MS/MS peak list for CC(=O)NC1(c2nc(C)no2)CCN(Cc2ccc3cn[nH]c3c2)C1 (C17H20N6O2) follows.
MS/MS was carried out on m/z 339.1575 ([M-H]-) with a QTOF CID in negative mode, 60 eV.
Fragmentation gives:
81.0456		161 <C4H5N2->
110.0226		77
125.0732		96 <C6H9N2O->
130.0537		999 <C8H6N2->
131.0596		787 <C8H7N2->
138.0669		135 <C6H8N3O->
167.0939		78 <C7H11N4O->
213.1130		77 <C12H13N4->
CCS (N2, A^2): 180.2
